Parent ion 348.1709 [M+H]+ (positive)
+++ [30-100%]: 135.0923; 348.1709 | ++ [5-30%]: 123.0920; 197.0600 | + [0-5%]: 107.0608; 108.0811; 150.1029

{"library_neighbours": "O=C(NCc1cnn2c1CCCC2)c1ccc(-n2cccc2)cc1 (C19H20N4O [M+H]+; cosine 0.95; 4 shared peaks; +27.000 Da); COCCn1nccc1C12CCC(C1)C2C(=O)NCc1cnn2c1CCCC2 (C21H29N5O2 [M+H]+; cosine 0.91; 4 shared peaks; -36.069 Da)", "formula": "C21H21N3O2", "fragments": "197.0600 C13H9O2+; 150.1029 C8H12N3+; 135.0923 C8H11N2+; 123.0920 C7H11N2+", "groups": "amide; benzene ring; imidazole", "smiles": "O=C(NCc1cnc2n1CCCC2)c1ccccc1Oc1ccccc1", "instrument": "Bruker timsTOF Pro 2", "collision_energy": "40 eV", "ccs": "183.9"}
